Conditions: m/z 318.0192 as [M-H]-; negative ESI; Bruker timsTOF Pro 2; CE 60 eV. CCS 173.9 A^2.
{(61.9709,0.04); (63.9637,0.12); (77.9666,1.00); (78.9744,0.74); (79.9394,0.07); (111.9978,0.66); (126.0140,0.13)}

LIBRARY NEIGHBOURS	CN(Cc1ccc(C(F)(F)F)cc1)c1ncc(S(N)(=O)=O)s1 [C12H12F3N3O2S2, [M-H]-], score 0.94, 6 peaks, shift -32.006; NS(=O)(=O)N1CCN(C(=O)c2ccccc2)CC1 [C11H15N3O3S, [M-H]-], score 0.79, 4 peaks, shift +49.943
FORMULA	C11H11F2N3O2S2
FRAGMENTS	77.9666 NO2S-; 63.9637 O2S-; 61.9709 NOS-
SMILES	CN(Cc1ccc(F)c(F)c1)c1ncc(S(N)(=O)=O)s1
